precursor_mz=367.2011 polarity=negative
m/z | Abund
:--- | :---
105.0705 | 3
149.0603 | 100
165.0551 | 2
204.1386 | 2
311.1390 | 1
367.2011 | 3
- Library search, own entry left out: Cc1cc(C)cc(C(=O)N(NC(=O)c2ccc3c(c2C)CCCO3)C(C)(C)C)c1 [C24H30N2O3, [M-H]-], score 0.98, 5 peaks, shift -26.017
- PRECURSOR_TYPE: [M-H]-
- Write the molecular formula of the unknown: C22H28N2O3
- Which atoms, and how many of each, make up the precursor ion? C22H27N2O3-
- Product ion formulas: 149.0603 C9H9O2-
- Which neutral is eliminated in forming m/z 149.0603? C13H18N2O
- Superclass/class: Benzene and substituted derivatives / Benzoic acids and derivatives
- What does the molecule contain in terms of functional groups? amide; methoxy; benzene ring
- Name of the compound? Methoxyfenozide
- Top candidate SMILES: COc1cccc(C(=O)NN(C(=O)c2cc(C)cc(C)c2)C(C)(C)C)c1C
- Instrument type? Orbitrap ID-X
- Energy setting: NCE 30
